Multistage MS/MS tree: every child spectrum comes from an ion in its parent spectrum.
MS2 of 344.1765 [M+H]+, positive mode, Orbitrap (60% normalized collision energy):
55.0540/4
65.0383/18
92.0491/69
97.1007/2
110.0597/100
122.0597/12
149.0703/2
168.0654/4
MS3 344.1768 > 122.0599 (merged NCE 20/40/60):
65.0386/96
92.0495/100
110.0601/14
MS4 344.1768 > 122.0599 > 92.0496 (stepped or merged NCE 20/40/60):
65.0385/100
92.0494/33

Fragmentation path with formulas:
C19H23FN3O2+ -(C12H15FN2O)-> C7H8NO+ -(CH2O)-> C6H6N+
formula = C19H22FN3O2
smiles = COc1cc(C)cnc1C(=O)N1CCN(c2cccc(F)c2)CC1C
